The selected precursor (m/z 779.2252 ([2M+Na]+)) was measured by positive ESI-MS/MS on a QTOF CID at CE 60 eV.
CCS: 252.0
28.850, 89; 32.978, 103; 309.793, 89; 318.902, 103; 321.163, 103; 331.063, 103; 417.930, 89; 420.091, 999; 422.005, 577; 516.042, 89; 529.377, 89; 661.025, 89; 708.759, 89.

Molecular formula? C19H17F3N2O3
